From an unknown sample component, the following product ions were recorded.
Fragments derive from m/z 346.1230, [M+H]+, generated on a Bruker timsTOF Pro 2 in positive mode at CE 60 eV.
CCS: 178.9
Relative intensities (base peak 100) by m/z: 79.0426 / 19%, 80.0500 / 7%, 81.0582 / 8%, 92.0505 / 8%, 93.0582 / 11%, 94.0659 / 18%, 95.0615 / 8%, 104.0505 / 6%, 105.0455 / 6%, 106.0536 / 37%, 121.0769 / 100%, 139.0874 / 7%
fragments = 121.0769 C7H9N2+, 106.0536 C6H6N2+, 105.0455 C6H5N2+, 104.0505 C7H6N+, 92.0505 C6H6N+, 80.0500 C5H6N+, 79.0426 C5H5N+
formula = C17H19N3O3S
name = 4-[4-(dimethylamino)pyridine-2-carbonyl]-2,3,4,5-tetrahydro-1lambda6,4-benzothiazepine-1,1-dione
smiles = c1ccc2c(c1)S(=O)(=O)CCN(C(=O)c1cc(N(C)C)ccn1)C2
